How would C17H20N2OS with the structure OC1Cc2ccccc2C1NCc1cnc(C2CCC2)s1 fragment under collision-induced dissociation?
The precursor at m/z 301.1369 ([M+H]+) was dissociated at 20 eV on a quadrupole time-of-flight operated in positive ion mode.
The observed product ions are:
301.1375	4	C17H21N2OS+
284.1112	3	C17H18NOS+
169.0804	16	C8H13N2S+
152.0535	100	C8H10NS+
135.0271	11	C8H7S+
133.0656	11	C9H9O+
125.0429	2
124.0223	7	C6H6NS+
119.0736	8	C8H9N+
118.0658	3	C8H8N+
